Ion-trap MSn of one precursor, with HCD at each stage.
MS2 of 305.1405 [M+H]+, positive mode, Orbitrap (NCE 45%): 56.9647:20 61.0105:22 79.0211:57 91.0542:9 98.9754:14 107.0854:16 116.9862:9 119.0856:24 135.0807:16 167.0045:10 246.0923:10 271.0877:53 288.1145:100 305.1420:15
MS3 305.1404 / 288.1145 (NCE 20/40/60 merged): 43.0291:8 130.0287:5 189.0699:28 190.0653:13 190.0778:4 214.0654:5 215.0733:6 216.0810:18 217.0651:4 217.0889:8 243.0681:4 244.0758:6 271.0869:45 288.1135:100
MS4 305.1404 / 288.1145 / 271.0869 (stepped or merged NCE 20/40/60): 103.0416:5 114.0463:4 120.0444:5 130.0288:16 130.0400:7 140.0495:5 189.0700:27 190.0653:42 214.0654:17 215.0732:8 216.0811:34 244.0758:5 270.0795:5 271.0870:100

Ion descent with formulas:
C18H17N4O+, minus H3N gives C18H14N3O+, minus H3N gives C18H11N2O+
Based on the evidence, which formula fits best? C18H16N4O
Compound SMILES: c1cc(-c2ccc(-c3ccc(C(=N)N)cc3)o2)ccc1C(=N)N
Give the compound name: Furamidine
